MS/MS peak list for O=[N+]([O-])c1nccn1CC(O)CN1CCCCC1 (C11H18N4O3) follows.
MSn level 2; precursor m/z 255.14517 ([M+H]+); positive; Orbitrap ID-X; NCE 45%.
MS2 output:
70.06503:4 96.08072:6 98.09635:100 123.05541:2 124.11214:52 126.09141:2 128.10706:5 142.12283:5 208.14523:2 255.14635:5
